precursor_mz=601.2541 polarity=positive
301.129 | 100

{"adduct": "[2M+H]+", "formula": "C15H16N4O3", "fragments": "301.129 C15H17N4O3+", "instrument": "Bruker timsTOF Pro 2", "collision_energy": "20 eV", "ccs": "254.2"}
